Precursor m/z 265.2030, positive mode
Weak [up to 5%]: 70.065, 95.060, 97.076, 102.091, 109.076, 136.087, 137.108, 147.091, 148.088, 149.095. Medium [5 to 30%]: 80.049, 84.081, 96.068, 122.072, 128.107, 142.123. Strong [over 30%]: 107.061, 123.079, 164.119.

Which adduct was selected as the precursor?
[M+H]+
neutral_monoisotopic_mass:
264.1950
Elemental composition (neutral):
C14H24N4O
Write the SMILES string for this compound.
n1cc(C)nc(NCC(C)N2CCOCC2C)c1C
Name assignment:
3,6-dimethyl-N-[2-(3-methylmorpholin-4-yl)propyl]pyrazin-2-amine
Instrument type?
Bruker timsTOF Pro 2
Collision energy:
40 eV
CCS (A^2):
158.3
